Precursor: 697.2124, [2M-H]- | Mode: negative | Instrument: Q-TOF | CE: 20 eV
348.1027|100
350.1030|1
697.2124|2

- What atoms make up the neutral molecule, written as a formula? C16H19N3O4S
- Identify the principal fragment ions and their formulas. 348.1027 C16H18N3O4S-
